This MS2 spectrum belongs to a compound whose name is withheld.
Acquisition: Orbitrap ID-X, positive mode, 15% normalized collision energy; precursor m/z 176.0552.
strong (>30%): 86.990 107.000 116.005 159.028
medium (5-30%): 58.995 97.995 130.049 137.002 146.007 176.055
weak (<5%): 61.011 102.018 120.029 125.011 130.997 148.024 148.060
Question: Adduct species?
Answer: [M+H-H2O]+
Question: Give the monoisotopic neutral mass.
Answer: 193.0580
Question: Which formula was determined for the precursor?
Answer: C5H11BNO3S+
Question: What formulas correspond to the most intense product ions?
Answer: 159.028 C5H8BO3S+, 86.990 C3H3OS+, 58.995 C2H3S+
Question: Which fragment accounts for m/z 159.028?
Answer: C5H8BO3S+
Question: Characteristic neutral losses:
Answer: H3N (ammonia) to 159.028
Question: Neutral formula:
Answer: C5H12BNO4S
Question: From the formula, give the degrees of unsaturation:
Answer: 1
Question: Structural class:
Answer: Amino acids, peptides, and analogues
Question: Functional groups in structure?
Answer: carboxylic acid, primary amine, thioether
Question: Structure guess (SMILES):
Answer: NC(CSCCB(O)O)C(=O)O
Question: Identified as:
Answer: S-(2-boronoethyl)-L-cysteine
